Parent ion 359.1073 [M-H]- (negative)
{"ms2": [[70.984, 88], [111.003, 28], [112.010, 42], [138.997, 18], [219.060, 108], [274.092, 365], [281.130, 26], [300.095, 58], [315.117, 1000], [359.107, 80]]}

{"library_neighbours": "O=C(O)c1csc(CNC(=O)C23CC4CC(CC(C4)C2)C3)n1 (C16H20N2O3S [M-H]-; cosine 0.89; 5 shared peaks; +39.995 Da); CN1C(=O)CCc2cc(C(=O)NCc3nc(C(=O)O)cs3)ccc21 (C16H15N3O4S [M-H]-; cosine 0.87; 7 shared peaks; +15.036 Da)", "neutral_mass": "360.1144", "formula": "C18H20N2O4S", "groups": "carboxylic acid, amide, methoxy, benzene ring, thiazole", "smiles": "c1cc(OC)cc(C2(C(=O)NCc3nc(C(=O)O)cs3)CCCC2)c1", "instrument": "Bruker timsTOF Pro 2", "collision_energy": "stepped 20/40/60 eV", "ccs": "186.9"}
